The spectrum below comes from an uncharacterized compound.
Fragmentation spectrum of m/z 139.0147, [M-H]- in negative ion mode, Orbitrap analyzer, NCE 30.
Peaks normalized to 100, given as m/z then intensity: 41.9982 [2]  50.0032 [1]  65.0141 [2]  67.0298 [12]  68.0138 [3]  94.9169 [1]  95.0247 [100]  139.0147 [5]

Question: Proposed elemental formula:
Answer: C5H4N2O3
Question: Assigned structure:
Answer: O=C(O)c1c[nH]c(=O)cn1
